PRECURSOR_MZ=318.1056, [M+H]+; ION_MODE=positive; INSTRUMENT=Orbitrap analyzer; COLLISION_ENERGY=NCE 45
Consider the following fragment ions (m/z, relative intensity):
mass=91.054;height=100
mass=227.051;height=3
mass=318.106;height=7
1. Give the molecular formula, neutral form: C19H15N3S
2. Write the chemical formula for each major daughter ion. 91.054 C7H7+
3. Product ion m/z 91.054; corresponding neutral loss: C12H9N3S
4. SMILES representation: c1ccc(CNc2nnc(-c3cccs3)c3ccccc23)cc1
5. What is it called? N-benzyl-4-thiophen-2-ylphthalazin-1-amine
